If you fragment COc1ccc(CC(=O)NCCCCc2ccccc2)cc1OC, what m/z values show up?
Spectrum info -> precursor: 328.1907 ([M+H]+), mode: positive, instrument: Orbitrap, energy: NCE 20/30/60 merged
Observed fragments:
{"peaks": [[91.0539, 70], [107.0489, 6], [108.0567, 4], [133.1011, 18], [150.1277, 100], [151.0753, 81], [255.1019, 4], [328.1909, 84]]}
